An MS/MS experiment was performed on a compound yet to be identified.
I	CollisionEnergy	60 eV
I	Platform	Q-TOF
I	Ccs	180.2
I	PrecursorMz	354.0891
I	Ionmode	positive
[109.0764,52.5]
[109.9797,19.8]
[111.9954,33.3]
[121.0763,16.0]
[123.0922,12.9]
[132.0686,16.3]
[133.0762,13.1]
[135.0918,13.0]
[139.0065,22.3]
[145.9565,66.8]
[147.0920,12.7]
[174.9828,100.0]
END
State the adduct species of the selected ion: [M+H]+. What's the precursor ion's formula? C15H18Cl2N5O+. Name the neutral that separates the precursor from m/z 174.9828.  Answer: C9H13N3O. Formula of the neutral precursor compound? C15H17Cl2N5O. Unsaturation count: 9. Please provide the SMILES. Cc1c(C2CN(c3ncc(Cl)cc3Cl)CC2C(N)=O)cnn1C.
